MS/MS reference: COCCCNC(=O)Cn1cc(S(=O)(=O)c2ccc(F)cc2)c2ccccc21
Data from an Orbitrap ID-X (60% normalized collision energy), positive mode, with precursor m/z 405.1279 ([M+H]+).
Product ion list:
x=109.0445 y=3, x=130.0647 y=100,
x=131.0726 y=5, x=157.0520 y=3,
x=186.0784 y=2, x=213.1025 y=3,
x=214.1099 y=7
